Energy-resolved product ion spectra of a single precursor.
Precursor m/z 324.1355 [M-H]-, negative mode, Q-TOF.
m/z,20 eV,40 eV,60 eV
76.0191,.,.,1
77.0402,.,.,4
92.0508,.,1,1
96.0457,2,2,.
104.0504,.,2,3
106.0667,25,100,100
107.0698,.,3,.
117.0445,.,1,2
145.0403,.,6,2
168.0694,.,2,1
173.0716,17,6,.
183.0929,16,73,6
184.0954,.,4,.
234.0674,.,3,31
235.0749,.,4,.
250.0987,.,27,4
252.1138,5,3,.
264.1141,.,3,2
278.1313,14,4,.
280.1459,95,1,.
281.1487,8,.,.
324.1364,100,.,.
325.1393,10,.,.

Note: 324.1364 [C18H18N3O3-] is the top peak at low CE, replaced by 106.0667 [C7H8N-] once the energy is high.
Major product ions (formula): 280.1459 C17H18N3O-, 278.1313 C17H16N3O-, 250.0987 C15H12N3O-, 234.0674 C14H8N3O-, 183.0929 C12H11N2-, 173.0716 C10H9N2O-, 106.0667 C7H8N-. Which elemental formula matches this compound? C18H19N3O3. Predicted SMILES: c1cc(N(C)c2ccccc2)ncc1C(=O)N1CCCC1C(=O)O.
